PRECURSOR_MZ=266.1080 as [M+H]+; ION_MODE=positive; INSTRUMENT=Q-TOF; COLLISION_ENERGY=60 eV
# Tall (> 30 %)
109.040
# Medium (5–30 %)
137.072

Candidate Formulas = C11H15N5OS (+3.7 ppm), C10H17ClFN3O2 (+5.2 ppm), C13H13F2N3O (-7.3 ppm), C6H15F4N5S (+8.7 ppm); 18 CHNOPSFCl formulas within 10 ppm
Formula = C11H15N5OS
Smiles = CCc1nnc(NC(=O)c2cc(C)n(CC)n2)s1
